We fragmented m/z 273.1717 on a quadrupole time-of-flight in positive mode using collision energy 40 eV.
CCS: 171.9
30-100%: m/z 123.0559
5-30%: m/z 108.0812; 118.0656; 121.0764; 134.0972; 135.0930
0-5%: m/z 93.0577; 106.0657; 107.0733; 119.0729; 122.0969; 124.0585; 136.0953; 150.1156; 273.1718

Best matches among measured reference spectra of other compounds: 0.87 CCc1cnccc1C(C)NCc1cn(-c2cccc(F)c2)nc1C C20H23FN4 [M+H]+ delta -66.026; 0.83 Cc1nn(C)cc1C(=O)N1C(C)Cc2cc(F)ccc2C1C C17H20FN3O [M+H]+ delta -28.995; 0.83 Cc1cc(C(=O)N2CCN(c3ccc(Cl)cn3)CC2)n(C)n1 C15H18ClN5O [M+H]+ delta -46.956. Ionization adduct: [M+H]+. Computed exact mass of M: 272.1637. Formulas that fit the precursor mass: C15H20N4O (+2.6 ppm), C15H28S2 (+4.3 ppm), C9H22F2N4O3 (-5.8 ppm); 11 CHNOPSFCl formulas within 10 ppm. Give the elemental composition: C15H20N4O. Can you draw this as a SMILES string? CCc1cnccc1C(C)NC(=O)c1cnn(C)c1C.
